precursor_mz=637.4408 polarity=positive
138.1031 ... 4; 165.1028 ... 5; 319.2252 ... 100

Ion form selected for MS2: [2M+H]+. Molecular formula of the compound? C16H26N6O. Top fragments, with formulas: 319.2252 C16H27N6O+; 165.1028 C9H13N2O+; 138.1031 C7H12N3+. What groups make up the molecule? amide; pyrazole. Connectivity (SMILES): CC(C)c1nnc(CNC(=O)c2cc(C(C)(C)C)nn2C)n1C. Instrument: Bruker timsTOF Pro 2. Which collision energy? stepped 20/40/60 eV. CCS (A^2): 256.0.
